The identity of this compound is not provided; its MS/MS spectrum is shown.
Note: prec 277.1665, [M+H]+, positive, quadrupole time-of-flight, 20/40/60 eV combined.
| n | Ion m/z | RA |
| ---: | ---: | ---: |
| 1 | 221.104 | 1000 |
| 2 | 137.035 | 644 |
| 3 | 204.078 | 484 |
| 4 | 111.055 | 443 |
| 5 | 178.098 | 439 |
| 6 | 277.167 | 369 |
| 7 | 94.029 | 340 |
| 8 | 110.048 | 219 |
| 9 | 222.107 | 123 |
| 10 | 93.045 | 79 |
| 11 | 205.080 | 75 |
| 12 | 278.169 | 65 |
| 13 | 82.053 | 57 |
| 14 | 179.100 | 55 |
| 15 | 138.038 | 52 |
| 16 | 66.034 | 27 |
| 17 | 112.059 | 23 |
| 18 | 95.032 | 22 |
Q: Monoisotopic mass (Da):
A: 276.1586
Q: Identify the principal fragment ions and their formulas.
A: 221.104 C10H13N4O2+; 204.078 C10H10N3O2+; 178.098 C9H12N3O+; 137.035 C6H5N2O2+; 111.055 C5H7N2O+; 110.048 C5H6N2O+; 94.029 C5H4NO+; 93.045 C5H5N2+
Q: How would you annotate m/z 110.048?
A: C5H6N2O+
Q: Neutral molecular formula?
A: C14H20N4O2
Q: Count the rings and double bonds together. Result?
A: 7
Q: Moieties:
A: nitrile; urea; pyridine
Q: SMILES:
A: CC(C)(C)NC(=O)Nc1ncccc1OCCCC#N
Q: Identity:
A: 3-tert-butyl-1-[3-(3-cyanopropoxy)pyridin-2-yl]urea
